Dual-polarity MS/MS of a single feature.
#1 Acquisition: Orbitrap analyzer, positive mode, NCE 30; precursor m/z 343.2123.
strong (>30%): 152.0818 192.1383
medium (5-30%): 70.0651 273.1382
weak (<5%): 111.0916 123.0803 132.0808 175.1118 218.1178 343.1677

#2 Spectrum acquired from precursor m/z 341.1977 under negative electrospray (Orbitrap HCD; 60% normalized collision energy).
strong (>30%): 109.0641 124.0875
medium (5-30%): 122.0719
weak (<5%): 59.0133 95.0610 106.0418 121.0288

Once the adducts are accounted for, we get 342.2050 from 343.2123 as [M+H]+; 342.2050 from 341.1977 as [M-H]-.
1. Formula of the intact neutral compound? C19H26N4O2
2. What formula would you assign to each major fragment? from the [M+H]+ precursor, 192.1383 C12H18NO+, 152.0818 C7H10N3O+, 70.0651 C4H8N+
3. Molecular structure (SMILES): CCc1cc(NC(=O)N2CCCC2Cc2cccc(OC)c2)n(C)n1
